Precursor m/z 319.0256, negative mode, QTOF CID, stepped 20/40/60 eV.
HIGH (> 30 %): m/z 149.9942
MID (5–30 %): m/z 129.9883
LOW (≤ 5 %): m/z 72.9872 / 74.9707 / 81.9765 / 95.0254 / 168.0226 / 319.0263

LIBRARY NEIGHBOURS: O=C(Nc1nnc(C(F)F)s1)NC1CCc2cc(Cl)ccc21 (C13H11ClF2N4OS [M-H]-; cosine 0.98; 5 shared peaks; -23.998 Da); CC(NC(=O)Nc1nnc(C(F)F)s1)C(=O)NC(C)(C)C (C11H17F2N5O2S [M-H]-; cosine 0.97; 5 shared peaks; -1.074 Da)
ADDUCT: [M-H]-
FORMULA: C9H10F2N6OS2
RDBE: 7
SMILES: n1c(CNC(=O)Nc2nnc(C(F)F)s2)csc1NC
